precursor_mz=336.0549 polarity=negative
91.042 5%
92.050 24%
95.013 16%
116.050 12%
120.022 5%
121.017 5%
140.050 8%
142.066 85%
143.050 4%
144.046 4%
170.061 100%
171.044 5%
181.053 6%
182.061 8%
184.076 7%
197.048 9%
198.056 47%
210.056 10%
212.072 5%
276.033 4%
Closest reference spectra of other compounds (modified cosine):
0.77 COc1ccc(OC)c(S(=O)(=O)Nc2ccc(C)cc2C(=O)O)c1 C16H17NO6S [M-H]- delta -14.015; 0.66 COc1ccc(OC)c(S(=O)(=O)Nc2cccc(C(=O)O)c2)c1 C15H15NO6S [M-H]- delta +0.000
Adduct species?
[M-H]-
What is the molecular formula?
C15H15NO6S
Which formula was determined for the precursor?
C15H14NO6S-
Which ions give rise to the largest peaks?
276.033 C13H10NO4S-, 120.022 C7H4O2-, 92.050 C6H6N-
What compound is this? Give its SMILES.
COc1ccc(S(=O)(=O)Nc2ccccc2C(=O)O)cc1OC
Putative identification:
2-(3,4-dimethoxybenzenesulfonamido)benzoic acid
Instrument:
Bruker timsTOF Pro 2
Which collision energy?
60 eV
CCS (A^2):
170.6
